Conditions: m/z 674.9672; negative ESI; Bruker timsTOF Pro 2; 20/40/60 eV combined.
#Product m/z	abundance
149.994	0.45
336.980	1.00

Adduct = [2M-H]-
Formula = C10H9ClF2N4OS2
Rdbe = 7
